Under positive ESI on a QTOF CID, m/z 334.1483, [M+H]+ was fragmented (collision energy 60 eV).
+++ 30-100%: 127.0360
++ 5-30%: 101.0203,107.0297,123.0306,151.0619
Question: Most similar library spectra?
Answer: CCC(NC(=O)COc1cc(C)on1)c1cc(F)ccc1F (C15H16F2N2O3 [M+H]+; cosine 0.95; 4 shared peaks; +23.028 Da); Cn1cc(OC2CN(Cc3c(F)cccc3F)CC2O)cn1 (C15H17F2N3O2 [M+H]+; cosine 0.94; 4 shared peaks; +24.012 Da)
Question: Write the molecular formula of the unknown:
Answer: C16H17F2N5O
Question: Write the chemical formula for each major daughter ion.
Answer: 151.0619 C6H7N4O+, 127.0360 C7H5F2+, 123.0306 C4H3N4O+
Question: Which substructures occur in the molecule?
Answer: amide, benzene ring, aryl fluoride
Question: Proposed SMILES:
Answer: c1(CN(C(=O)c2nc3n(n2)CCCN3)C2CC2)ccc(F)cc1F
Question: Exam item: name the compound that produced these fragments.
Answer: N-cyclopropyl-N-[(2,4-difluorophenyl)methyl]-4H,5H,6H,7H-[1,2,4]triazolo[1,5-a]pyrimidine-2-carboxamide
